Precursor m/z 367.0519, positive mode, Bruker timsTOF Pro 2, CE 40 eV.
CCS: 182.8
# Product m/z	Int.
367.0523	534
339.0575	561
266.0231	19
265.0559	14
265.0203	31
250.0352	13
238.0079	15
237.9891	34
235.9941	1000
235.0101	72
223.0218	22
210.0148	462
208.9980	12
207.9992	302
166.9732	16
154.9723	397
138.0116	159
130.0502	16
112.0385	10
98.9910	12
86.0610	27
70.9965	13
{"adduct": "[M+H]+", "formula": "C16H15ClN2O4S", "smiles": "Cc1nc(-c2cccc(Cl)c2)sc1C(=O)N1CCOC(C(=O)O)C1", "name": "4-[2-(3-chlorophenyl)-4-methyl-1,3-thiazole-5-carbonyl]morpholine-2-carboxylic acid"}
